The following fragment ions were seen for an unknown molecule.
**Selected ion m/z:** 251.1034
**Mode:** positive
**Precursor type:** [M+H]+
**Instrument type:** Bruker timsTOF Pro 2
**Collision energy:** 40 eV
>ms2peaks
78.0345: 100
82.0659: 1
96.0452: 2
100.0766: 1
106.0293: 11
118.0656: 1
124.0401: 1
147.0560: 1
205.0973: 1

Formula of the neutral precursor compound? C12H14N2O4. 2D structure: CC1CN(C(=O)c2ccccn2)CC(C(=O)O)O1.
